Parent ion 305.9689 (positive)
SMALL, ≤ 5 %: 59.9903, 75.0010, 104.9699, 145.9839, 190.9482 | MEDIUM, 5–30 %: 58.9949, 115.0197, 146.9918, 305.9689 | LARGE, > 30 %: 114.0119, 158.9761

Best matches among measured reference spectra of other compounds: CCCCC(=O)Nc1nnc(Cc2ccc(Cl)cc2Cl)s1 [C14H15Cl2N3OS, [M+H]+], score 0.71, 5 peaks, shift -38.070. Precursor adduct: [M+H]+. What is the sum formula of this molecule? C10H9Cl2N3S2. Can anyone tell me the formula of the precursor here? C10H10Cl2N3S2+. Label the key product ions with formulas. 158.9761 C7H5Cl2+; 146.9918 C3H5N3S2+; 115.0197 C3H5N3S+; 114.0119 C3H4N3S+; 58.9949 C2H3S+. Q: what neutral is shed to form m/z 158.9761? C3H5N3S2. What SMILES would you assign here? Nc1nnc(CSCc2ccc(Cl)cc2Cl)s1. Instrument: Orbitrap ID-X. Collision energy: NCE 30%.
